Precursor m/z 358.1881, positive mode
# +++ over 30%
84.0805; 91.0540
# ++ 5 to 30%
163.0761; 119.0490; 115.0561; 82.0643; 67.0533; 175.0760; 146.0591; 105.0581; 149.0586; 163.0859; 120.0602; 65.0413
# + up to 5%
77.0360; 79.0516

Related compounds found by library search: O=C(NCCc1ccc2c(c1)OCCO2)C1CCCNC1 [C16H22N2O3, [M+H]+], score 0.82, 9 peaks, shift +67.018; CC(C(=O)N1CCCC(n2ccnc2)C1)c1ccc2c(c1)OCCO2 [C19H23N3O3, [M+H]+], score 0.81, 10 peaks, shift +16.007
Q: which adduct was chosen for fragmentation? [M+H]+
Candidate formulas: C18H23N5O3 (+2.1 ppm), C14H31NO7S (-3.6 ppm), C15H24F5N3O (-8.8 ppm); 43 CHNOPSFCl formulas within 10 ppm
Formula: C18H23N5O3
Formula, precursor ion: C18H24N5O3+
Which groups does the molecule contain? amide; secondary amine; benzene ring; piperidine
Annotated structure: c1cc2c(cc1CCNC(=O)c1cn(C3CCNCC3)nn1)OCCO2
Instrument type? Bruker timsTOF Pro 2
Energy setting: 60 eV
CCS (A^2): 187.1
